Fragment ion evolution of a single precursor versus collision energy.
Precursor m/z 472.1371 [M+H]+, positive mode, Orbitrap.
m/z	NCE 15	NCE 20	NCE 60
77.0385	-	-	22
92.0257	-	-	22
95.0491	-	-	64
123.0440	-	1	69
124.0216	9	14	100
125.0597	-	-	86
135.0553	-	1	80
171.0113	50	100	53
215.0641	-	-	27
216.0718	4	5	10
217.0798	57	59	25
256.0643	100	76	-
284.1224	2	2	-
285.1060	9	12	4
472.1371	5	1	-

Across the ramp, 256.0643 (C11H14NO4S+) is the base peak at the low end and 124.0216 (C6H6NS+) at the high end.
Question: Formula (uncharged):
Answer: C23H25N3O4S2
Question: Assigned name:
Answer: BI-6C9
Question: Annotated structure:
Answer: COc1ccc(S(=O)(=O)NCCCC(=O)Nc2ccc(Sc3ccc(N)cc3)cc2)cc1
